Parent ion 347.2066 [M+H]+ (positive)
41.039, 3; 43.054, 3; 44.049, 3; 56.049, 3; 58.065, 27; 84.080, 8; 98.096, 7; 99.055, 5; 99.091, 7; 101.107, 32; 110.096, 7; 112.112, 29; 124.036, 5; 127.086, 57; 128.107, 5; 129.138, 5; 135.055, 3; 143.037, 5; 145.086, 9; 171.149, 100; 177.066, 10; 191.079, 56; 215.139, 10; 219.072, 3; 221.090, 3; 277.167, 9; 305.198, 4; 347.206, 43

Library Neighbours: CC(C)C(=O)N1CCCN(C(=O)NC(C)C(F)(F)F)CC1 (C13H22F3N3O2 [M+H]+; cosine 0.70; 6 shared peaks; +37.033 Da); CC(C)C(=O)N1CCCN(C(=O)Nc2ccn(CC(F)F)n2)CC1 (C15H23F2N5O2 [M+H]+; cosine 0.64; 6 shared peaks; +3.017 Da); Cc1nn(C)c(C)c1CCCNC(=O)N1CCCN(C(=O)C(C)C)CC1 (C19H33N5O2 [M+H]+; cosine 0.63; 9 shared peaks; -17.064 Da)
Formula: C18H26N4O3
Smiles: CC(=O)Nc1cccc(NC(=O)N2CCCN(C(=O)C(C)C)CC2)c1
Instrument: Orbitrap ID-X
Collision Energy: stepped or merged NCE 20/30/45/60
